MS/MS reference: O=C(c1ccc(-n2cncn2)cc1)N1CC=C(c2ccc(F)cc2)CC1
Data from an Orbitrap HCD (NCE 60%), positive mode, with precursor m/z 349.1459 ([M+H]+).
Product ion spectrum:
strong (>30%): 118.028 [C7H4NO+] 145.039 172.050 [C9H6N3O+]
medium (5-30%): 90.033 [C6H4N+] 135.055 145.063 [C8H7N3+] 146.052 [C10H7F+] 158.071 201.077 [C10H9N4O+]
weak (<5%): 108.044 [C6H6NO+] 131.060 144.055 [C8H6N3+] 162.066
